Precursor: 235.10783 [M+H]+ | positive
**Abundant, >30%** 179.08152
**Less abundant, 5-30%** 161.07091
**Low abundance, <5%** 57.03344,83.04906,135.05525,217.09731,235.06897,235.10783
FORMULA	C12H14N2O3
FRAGMENTS	217.09731 C12H13N2O2+; 179.08152 C9H11N2O2+; 161.07091 C9H9N2O+; 135.05525 C7H7N2O+
NEUTRAL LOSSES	H2O (water) to 217.09731
GROUPS	carboxylic acid, lactam, aniline nitrogen, benzene ring
SMILES	CC1Nc2ccc(C(=O)O)cc2NC(=O)C1C
INSTRUMENT	Orbitrap ID-X
COLLISION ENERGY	NCE 20%
